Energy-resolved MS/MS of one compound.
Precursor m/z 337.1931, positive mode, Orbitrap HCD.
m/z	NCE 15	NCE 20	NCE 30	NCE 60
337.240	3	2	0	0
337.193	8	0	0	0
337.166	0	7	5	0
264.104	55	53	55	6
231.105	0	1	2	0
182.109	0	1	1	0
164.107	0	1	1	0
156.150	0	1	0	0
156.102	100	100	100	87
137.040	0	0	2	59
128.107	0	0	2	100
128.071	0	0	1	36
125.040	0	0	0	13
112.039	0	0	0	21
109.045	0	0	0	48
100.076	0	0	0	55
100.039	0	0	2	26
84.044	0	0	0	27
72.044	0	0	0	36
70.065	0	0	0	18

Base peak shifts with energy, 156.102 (C8H14NO2+) first, then 128.107 (C7H14NO+) at the top of the ramp.
1. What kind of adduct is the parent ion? [M+H]+
2. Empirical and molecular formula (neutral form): C18H25FN2O3
3. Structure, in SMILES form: CCN(CC)C(=O)CCC(=O)N1CCC(Oc2cccc(F)c2)C1
